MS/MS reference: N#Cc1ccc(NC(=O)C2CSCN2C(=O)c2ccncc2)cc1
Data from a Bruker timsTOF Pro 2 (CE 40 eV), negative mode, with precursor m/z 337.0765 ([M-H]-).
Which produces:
strong (>30%): 117.046 84.975
medium (5-30%): 147.056 161.036 222.067 203.028 78.034 165.013 138.003 120.046
weak (<5%): 143.025
Ion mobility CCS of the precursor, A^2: 179.4
